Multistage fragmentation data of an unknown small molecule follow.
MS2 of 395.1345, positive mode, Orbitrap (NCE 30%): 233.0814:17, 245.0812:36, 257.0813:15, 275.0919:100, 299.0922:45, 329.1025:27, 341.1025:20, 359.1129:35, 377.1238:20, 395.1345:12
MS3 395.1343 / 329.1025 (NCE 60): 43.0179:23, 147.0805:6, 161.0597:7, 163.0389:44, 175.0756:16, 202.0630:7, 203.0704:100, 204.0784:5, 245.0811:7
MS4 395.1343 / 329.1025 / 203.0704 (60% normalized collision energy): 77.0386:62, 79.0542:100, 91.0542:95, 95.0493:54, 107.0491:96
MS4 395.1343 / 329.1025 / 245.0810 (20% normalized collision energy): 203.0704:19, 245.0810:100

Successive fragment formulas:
C19H23O9+, minus CH6O3 gives C18H17O6+, minus C6H6O3 gives C12H11O3+
C19H23O9+, minus CH6O3 gives C18H17O6+, minus C4H4O2 gives C14H13O4+
{"adduct": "[M+H]+", "formula": "C19H22O9", "np_class": "Polyketides / Chromanes / Chromones", "smiles": "CC(=O)Cc1cc(=O)c2c(C)cc(O)c(C3OC(CO)C(O)C(O)C3O)c2o1", "name": "Aloeresin B"}
